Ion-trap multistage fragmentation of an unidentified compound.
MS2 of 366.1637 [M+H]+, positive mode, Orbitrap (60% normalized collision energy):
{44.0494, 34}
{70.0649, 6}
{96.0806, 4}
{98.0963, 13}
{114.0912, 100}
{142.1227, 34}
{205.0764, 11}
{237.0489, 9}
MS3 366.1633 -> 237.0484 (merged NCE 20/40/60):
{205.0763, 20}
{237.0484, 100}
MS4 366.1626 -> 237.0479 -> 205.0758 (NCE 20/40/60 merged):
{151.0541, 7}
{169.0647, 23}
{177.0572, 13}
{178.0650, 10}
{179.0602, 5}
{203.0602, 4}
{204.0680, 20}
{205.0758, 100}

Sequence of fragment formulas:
C21H24N3OS+ -(C7H15NO)-> C14H9N2S+ -(S)-> C14H9N2+
1. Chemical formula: C21H23N3OS
2. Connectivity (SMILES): N#Cc1ccc2c(c1)N(CCCN1CCC(O)CC1)c1ccccc1S2
3. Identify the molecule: periciazine
